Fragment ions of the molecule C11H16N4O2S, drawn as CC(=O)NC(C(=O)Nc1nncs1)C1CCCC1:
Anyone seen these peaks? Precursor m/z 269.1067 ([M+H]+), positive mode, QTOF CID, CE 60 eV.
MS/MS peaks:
strong (>30%): 81.0707 98.0969 102.0126
medium (5-30%): 79.0552
Ion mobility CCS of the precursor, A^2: 230.1
